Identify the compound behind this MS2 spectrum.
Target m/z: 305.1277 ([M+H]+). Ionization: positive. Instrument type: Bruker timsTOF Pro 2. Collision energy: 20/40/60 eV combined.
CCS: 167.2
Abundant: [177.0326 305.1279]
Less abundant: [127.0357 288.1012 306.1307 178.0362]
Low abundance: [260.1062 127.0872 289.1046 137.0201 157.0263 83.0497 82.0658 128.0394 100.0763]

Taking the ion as [M+H]+, the neutral mass is 305.1277 - 1.0073 = 304.1204 Da.
Exam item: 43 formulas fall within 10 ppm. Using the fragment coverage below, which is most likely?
C9H22F2N4OS2 +0.4 ppm, 72%
C9H22FN2O6P +1.6 ppm, 70%
C14H16F4N2O +1.8 ppm, 88%
C12H13FN8O +2.6 ppm, 73%
C15H12N8 +6.3 ppm, 54%
Formula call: C14H16F4N2O | +1.8 ppm | RDBE 6
Annotated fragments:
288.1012 C14H14F4NO+, loss of ammonia (H3N)
260.1062 C13H14F4N+, loss of formamide (or NH3 + CO) (CH3NO)
177.0326 C8H5F4+, loss of C6H12N2O
127.0872 C6H11N2O+, loss of C8H6F4
127.0357 C7H5F2+, loss of C7H12F2N2O
Result: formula C14H16F4N2O, SMILES N1(Cc2ccc(F)c(C(F)(F)F)c2)CC(C)C(C(N)=O)C1
